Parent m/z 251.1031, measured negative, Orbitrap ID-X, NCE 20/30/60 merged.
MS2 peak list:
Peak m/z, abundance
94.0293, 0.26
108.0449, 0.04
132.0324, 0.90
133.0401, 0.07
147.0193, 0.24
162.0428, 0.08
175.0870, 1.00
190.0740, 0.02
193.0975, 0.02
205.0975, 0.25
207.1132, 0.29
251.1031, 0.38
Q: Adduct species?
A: [M-H]-
Q: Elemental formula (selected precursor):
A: C12H15N2O4-
Q: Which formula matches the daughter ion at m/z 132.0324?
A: C7H4N2O-
Q: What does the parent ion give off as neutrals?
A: CO2 (carbon dioxide) to 207.1132
Q: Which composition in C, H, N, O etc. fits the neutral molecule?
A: C12H16N2O4
Q: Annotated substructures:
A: carboxylic acid; amide; methoxy; pyridine
Q: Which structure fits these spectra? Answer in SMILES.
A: CCCN(CC(=O)O)C(=O)c1cccnc1OC
